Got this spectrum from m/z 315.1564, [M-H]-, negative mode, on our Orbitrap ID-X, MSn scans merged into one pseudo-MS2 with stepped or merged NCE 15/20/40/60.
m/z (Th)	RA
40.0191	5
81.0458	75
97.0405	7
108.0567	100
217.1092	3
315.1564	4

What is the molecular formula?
C15H20N6O2
Notes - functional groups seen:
urea, pyrazole, pyrimidine
Proposed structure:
Cc1ncc(NC(=O)NC2CCCC2Oc2cnn(C)c2)cn1
